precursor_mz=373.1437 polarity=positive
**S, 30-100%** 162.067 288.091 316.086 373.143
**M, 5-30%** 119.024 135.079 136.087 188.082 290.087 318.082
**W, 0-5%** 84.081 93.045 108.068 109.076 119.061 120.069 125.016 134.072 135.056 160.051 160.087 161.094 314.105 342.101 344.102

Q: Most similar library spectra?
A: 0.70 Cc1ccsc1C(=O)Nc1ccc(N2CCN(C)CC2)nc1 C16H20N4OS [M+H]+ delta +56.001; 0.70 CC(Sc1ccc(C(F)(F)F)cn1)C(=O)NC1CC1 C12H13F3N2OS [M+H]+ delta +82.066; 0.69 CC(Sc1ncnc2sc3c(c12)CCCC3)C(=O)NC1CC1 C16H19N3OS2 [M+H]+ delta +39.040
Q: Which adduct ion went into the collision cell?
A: [M+H]+
Q: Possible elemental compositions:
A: C19H21ClN4O2 (+3.0 ppm), C18H29O2PS2 (+4.7 ppm), C15H25N4O3PS (-5.6 ppm), C16H31Cl2O3P (-6.4 ppm), C16H22ClF5N2 (-7.4 ppm); 104 CHNOPSFCl formulas within 10 ppm
Q: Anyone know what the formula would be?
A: C19H21ClN4O2
Q: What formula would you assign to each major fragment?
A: 316.086 C16H15ClN3O2+, 288.091 C15H15ClN3O+, 162.067 C8H8N3O+
Q: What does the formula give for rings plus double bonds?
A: 11
Q: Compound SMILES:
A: CN1CCN(c2ccc(NC(=O)C3Cc4cc(Cl)ccc4O3)cn2)CC1
Q: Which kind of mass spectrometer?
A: Bruker timsTOF Pro 2
Q: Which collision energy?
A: 20/40/60 eV combined
Q: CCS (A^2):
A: 199.6
